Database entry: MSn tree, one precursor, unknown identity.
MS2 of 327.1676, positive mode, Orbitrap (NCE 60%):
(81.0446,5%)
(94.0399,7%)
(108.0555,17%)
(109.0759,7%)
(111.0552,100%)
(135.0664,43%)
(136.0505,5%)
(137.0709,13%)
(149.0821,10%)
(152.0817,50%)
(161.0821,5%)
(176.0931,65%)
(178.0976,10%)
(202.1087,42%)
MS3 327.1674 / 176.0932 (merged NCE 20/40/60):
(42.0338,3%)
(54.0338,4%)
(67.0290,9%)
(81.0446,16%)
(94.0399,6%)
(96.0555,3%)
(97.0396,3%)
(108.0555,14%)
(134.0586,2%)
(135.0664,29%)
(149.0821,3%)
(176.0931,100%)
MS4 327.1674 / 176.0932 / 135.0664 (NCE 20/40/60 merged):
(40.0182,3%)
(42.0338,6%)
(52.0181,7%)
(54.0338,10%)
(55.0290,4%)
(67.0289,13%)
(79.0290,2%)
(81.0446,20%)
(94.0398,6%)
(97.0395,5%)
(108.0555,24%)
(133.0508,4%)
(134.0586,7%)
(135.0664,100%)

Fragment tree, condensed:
C15H19N8O+, minus C7H9N3O gives C8H10N5+, minus C2H3N gives C6H7N4+
adduct: [M+H]+
formula: C15H18N8O
smiles: COc1cc(N2CCN(c3nccn4c(C)nnc34)CC2)ncn1
